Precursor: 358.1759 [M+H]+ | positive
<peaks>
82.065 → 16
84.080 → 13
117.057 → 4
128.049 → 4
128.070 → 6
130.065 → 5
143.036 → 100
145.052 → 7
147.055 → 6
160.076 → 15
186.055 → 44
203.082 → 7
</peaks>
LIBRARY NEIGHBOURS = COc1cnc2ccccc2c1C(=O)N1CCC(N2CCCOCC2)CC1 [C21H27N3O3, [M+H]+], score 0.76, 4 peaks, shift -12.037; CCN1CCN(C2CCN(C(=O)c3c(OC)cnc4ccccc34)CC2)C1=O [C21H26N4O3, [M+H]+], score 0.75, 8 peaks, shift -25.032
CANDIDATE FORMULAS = C19H23N3O4 (-0.7 ppm), C12H23N9O2S (-2.6 ppm), C14H26F3N3O2S (-3.2 ppm), C12H20F5N7 (-4.0 ppm), C20H19N7 (-4.4 ppm); 27 CHNOPSFCl formulas within 5 ppm
FORMULA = C19H23N3O4
PRECURSOR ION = C19H24N3O4+
FRAGMENTS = 203.082 C11H11N2O2+, 186.055 C11H8NO2+, 160.076 C10H10NO+, 145.052 C9H7NO+, 143.036 C9H5NO+, 128.070 C6H10NO2+, 84.080 C5H10N+, 82.065 C5H8N+
DIAGNOSTIC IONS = 84.080 = tetrahydropyridinium (piperidine type)
SMILES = CCOC(=O)N1CCC(NC(=O)c2c(OC)cnc3ccccc23)CC1
INSTRUMENT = Orbitrap ID-X
COLLISION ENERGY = NCE 60%
